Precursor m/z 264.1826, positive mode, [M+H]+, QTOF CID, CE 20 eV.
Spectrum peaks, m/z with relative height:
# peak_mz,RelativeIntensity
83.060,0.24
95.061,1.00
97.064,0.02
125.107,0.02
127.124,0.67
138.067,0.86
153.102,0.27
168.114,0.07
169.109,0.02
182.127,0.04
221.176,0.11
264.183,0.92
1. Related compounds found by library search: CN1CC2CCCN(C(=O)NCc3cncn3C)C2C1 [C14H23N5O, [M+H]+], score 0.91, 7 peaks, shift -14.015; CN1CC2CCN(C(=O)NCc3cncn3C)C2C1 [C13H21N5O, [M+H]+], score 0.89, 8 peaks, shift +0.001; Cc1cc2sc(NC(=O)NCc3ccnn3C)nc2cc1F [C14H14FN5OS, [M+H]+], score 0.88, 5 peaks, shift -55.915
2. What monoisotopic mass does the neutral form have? 263.1746
3. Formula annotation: C13H21N5O
4. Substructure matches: tertiary amine; urea; pyrrolidine; imidazole
5. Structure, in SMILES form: CN1CC2CN(C(=O)NCc3cncn3C)CC2C1
